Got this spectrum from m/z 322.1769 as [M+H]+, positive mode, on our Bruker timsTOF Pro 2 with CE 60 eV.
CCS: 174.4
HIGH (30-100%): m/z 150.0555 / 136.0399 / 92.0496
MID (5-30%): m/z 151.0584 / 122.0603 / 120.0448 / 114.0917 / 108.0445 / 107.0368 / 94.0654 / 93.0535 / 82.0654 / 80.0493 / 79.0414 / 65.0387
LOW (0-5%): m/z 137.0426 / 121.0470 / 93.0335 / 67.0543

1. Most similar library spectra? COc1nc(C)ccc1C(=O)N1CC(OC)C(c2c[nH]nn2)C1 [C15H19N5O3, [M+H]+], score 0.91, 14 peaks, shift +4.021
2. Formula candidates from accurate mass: C16H23N3O4 (+2.4 ppm), C11H23F4N3O3 (+6.4 ppm), C13H24F5NO2 (-9.6 ppm); 25 CHNOPSFCl formulas within 10 ppm
3. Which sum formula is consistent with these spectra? C16H23N3O4
4. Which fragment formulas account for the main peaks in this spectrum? 150.0555 C8H8NO2+, 136.0399 C7H6NO2+, 120.0448 C7H6NO+, 108.0445 C6H6NO+, 92.0496 C6H6N+
5. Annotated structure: CNC(=O)C1(COC)CCCN1C(=O)c1ccc(C)nc1OC
